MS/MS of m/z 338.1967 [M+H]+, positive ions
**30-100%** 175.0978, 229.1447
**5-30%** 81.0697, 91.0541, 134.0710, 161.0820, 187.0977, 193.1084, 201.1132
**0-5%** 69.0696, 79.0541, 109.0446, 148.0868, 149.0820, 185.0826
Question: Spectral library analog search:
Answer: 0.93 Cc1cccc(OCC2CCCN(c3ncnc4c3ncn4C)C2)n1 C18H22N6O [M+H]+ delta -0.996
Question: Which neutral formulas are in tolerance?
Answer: C19H31NS2 (-1.1 ppm), C15H28FNO6 (-1.9 ppm), C16H29F2NO2S (+2.1 ppm), C19H23N5O (-2.5 ppm), C16H32FNOS2 (-4.5 ppm); 12 CHNOPSFCl formulas within 5 ppm
Question: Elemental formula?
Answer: C19H23N5O
Question: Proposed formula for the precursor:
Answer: C19H24N5O+
Question: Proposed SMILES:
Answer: Cc1cccc(OCC2CCCN(c3nc4cccnc4n3C)C2)n1
Question: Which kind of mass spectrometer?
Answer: Orbitrap ID-X
Question: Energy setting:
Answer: NCE 60
